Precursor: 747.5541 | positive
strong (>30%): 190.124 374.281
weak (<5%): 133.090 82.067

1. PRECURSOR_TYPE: [2M+H]+
2. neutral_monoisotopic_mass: 373.2729
3. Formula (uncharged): C22H35N3O2
4. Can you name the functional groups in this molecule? amide; tertiary amine; aniline nitrogen; benzene ring; piperazine
5. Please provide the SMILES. CCCN(CC)c1ccc(C(=O)N2CCN(CC3CCOCC3)CC2)cc1
6. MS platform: Bruker timsTOF Pro 2
7. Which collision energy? 20/40/60 eV combined
8. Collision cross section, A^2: 296.1
